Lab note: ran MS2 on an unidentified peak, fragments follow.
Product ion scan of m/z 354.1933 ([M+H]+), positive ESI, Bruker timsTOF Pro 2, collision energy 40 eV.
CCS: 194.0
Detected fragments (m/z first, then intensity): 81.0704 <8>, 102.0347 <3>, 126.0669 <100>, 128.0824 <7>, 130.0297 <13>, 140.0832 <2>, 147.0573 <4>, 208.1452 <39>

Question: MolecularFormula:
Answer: C19H23N5O2
Question: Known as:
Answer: 3-cyano-N-[(1R,2R)-2-[(1,4-dimethyl-5-oxo-4,5-dihydro-1H-1,2,4-triazol-3-yl)methyl]cyclohexyl]benzamide
Question: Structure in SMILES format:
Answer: Cn1nc(CC2CCCCC2NC(=O)c2cccc(C#N)c2)n(C)c1=O
